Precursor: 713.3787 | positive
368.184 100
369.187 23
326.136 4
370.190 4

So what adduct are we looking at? [2M+Na]+. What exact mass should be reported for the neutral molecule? 345.1940. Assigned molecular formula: C20H27NO4. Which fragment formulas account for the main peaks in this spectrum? 368.184 C20H27NNaO4+; 326.136 C17H21NNaO4+. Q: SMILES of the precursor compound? Cc1cc2occ(CC(=O)NCCC(=O)OC(C)C)c2cc1C(C)C. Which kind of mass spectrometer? Bruker timsTOF Pro 2. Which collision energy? 40 eV. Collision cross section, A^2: 272.1.
